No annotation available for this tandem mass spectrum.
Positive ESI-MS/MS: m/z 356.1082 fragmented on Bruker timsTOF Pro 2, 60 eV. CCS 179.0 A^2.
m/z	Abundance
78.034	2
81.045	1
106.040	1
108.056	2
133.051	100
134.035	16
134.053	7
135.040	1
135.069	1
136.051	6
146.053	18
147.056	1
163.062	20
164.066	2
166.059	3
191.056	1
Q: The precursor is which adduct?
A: [M+H]+
Q: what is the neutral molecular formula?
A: C13H12F3N7O2
Q: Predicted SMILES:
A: Cn1nc(C(F)(F)F)cc1NC(=O)Cn1cnc2c(cnn2C)c1=O
